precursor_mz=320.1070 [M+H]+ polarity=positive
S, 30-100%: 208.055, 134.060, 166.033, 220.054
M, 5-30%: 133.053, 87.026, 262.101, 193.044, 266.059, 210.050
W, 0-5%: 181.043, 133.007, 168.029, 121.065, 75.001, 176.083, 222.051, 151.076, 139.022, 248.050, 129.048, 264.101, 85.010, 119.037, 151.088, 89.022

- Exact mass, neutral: 319.0991
- what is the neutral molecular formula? C15H17N3O3S
- Assign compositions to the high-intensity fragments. 266.059 C11H12N3O3S+; 262.101 C13H16N3OS+; 220.054 C10H10N3OS+; 208.055 C9H10N3OS+; 193.044 C9H9N2OS+
- Which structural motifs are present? amide, methoxy, benzene ring
- What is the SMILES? COc1ccc(-c2nsc(NC(=O)COCC3CC3)n2)cc1
- MS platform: Bruker timsTOF Pro 2
- Energy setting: 40 eV
- CCS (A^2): 177.8
